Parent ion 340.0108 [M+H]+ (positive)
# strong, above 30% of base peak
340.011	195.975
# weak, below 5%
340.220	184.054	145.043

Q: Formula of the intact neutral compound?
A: C13H14BrN3OS
Q: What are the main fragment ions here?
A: 195.975 C8H7BrN+
Q: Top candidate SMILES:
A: CCC1SC(NN=C(C)c2ccc(Br)cc2)=NC1=O
Q: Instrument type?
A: Orbitrap ID-X
Q: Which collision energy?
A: 20% (normalized)
